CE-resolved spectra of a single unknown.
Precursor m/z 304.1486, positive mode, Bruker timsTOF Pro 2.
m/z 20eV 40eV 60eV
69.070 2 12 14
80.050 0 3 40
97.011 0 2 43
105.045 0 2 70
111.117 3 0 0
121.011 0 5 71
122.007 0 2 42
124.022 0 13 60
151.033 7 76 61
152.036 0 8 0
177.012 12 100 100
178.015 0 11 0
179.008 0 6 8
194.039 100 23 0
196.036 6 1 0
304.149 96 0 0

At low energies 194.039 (C8H8N3OS+) dominates the spectrum; 177.012 (C8H5N2OS+) does so at high energies.
Q: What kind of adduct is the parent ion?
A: [M+H]+
Q: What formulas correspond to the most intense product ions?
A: 194.039 C8H8N3OS+; 177.012 C8H5N2OS+; 151.033 C7H7N2S+; 124.022 C6H6NS+; 122.007 C6H4NS+; 80.050 C5H6N+; 69.070 C5H9+
Q: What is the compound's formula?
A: C16H21N3OS
Q: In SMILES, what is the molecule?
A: CC1CCC(NC(=O)c2ccc(-c3cc[nH]n3)s2)C(C)C1
